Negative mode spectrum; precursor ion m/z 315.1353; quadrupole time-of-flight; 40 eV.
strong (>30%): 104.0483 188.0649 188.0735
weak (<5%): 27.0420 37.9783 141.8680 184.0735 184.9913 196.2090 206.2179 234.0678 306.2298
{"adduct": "[M-H]-", "formula": "C17H20N2O4", "smiles": "O=C(O)c1cccc(CNC(=O)C2CC(=O)N(CC3CC3)C2)c1"}
